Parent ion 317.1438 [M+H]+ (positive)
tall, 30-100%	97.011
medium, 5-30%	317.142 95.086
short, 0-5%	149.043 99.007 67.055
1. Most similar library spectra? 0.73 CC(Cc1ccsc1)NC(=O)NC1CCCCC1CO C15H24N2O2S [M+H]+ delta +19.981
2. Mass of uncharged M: 316.1358
3. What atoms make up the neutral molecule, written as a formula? C16H20N4OS
4. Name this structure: N-(dicyclopropylmethyl)-N-methyl-1-[(thiophen-2-yl)methyl]-1H-1,2,3-triazole-4-carboxamide
5. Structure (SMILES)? O=C(c1cn(Cc2cccs2)nn1)N(C)C(C1CC1)C1CC1
6. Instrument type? Bruker timsTOF Pro 2
7. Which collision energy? 20 eV
8. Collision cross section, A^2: 173.6
